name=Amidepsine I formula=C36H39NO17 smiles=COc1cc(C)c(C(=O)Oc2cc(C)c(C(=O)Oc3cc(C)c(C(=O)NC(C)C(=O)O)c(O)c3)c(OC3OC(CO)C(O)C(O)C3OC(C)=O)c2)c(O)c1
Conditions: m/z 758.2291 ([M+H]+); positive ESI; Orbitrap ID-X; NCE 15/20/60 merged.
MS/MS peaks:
- high: 315.087,205.071,165.055,109.028
- mid: 187.060,151.039,127.039,69.033
